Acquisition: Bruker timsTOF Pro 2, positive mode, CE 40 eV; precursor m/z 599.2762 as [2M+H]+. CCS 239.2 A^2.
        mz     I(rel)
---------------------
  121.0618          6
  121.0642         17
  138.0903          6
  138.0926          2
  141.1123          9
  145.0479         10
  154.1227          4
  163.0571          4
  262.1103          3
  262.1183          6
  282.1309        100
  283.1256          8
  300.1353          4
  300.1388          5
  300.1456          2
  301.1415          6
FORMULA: C15H19F2NO3
SMILES: O=C(O)C1C2CCC(C2)C1NC(=O)C1C2CCC(F)(F)C21
